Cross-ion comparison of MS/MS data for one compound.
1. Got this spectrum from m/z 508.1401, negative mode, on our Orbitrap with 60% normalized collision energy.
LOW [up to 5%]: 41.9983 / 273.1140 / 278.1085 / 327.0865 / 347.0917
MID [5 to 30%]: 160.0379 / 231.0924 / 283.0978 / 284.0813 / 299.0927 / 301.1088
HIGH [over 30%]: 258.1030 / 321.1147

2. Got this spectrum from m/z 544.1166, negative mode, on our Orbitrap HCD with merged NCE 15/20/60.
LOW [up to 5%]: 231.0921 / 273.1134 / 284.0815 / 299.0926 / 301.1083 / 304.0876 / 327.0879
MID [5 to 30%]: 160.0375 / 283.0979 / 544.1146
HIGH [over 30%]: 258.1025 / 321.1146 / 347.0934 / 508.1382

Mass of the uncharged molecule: 509.1474 from 508.1401 as [M-H]-; 509.1472 from 544.1166 as [M+Cl]-.
FORMULA: C26H19F4N5O2
FRAGMENTS: from the [M+Cl]- precursor, 508.1382 C26H18F4N5O2-, 283.0979 C18H11N4-, 160.0375 C7H5F3N-
SMILES: Cc1cnc(-c2ccc(-c3ccc(NC(=O)Nc4cccc(C(F)(F)F)c4)cc3F)c3c2C(=O)NC3)[nH]1
